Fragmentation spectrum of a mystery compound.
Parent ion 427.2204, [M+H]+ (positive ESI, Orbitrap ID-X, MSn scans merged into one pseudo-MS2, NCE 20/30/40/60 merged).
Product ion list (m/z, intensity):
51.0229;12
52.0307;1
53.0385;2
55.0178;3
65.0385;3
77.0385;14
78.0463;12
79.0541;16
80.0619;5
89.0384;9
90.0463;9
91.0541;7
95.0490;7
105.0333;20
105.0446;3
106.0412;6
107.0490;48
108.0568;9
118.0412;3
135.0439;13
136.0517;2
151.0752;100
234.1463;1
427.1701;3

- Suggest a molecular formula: C20H26N8O3
- Output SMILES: c1cc(OC)c(OC)cc1CNC(=O)N1CCN(c2ncnc3c2nnn3CC)CC1
